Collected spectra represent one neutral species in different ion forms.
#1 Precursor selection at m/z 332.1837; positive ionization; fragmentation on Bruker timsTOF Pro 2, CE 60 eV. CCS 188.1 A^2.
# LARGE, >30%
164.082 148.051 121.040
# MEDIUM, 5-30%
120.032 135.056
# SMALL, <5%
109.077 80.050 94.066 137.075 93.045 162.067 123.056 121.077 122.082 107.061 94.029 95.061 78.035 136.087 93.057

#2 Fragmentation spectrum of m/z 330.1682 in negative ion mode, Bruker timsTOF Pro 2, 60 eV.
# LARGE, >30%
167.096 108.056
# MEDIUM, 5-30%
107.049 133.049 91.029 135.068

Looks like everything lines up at 331.1764 from 332.1837 as [M+H]+; 331.1755 from 330.1682 as [M-H]- neutral.
Identify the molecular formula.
C15H21N7O2
Label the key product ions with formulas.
from the [M-H]- precursor, 167.096 C7H11N4O-, 135.068 C6H7N4-, 108.056 C5H6N3-, 91.029 C5H3N2-
Putative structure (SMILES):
c1[nH]nnc1C1CN(C(=O)Nc2cncc(N(C)C)c2)CC1OC
